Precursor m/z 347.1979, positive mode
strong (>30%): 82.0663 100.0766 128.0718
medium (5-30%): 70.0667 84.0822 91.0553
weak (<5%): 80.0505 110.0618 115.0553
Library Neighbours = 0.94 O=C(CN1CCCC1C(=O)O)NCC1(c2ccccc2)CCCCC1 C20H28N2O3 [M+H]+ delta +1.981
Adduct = [M+H]+
Neutral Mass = 346.1893
Formula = C19H26N2O4
Fragments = 128.0718 C6H10NO2+, 100.0766 C5H10NO+, 91.0553 C7H7+, 84.0822 C5H10N+, 82.0663 C5H8N+, 70.0667 C4H8N+
Diagnostic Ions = 70.0667 = pyrrolinium (proline/pyrrolidine immonium)
Smiles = O=C(CN1CCCC1C(=O)O)NCC1(c2ccccc2)CCOCC1
Instrument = Bruker timsTOF Pro 2
Collision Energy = 60 eV
Ccs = 187.1
